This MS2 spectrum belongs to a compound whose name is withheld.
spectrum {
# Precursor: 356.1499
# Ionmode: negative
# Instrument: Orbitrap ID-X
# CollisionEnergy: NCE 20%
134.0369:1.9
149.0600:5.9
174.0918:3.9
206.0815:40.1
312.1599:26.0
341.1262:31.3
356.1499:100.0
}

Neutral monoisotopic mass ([M-H]-): 356.1499 + 1.0073 = 357.1572 Da
The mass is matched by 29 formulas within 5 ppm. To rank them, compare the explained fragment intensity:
C15H24ClN5O3 +1.1 ppm, 100%
C20H23NO5 -1.2 ppm, 100%
C14H24N5O4P +1.6 ppm, 100%
C13H20FN7O4 +3.1 ppm, 100%
Result: C20H23NO5 (-1.2 ppm, RDBE 10). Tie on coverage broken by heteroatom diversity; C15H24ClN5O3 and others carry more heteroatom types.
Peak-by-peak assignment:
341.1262 C19H19NO5-, loss of a methyl radical (CH3)
312.1599 C19H22NO3-, loss of carbon dioxide (CO2)
206.0815 C11H12NO3-, loss of C9H10O2
174.0918 C11H12NO-, loss of C9H10O4
149.0600 C9H9O2-, loss of C11H13NO3
Here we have 4-(2-{[1-(2,5-dimethoxyphenyl)ethyl]carbamoyl}ethyl)benzoic acid, C20H23NO5, whose SMILES is COc1ccc(OC)c(C(C)NC(=O)CCc2ccc(C(=O)O)cc2)c1.
